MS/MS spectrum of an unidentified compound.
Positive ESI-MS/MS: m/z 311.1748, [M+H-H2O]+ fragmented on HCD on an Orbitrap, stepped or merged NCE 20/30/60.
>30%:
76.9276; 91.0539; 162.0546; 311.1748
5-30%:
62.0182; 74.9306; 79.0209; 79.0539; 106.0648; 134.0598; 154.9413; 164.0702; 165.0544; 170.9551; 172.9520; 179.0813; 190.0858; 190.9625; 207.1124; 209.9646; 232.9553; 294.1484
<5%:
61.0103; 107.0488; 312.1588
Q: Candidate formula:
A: C19H24N2O3
Q: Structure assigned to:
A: labetalol
Q: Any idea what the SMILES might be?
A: c1ccc(CCC(C)NCC(O)c2ccc(O)c(C(N)=O)c2)cc1
